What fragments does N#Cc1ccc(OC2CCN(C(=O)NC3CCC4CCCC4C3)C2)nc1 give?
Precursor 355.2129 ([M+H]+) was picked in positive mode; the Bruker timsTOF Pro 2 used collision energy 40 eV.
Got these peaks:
68.050:42[C4H6N+] 70.066:999[C4H8N+] 81.071:168[C6H9+] 96.045:104[C5H6NO+] 113.071:185[C5H9N2O+] 121.040:195[C6H5N2O+] 123.117:64[C9H15+] 161.071:311[C9H9N2O+] 173.072:157[C10H9N2O+] 190.098:106[C10H12N3O+] 216.077:476[C11H10N3O2+] 235.181:43[C14H23N2O+]
